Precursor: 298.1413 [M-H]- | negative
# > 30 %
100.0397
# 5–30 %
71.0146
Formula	C13H21N3O5
Groups	carboxylic acid, urea, carbamate, piperidine
Smiles	CCOC(=O)N1CCC(NC(=O)N2CC(C(=O)O)C2)CC1
Instrument	Bruker timsTOF Pro 2
Collision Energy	20/40/60 eV combined
Ccs	190.4
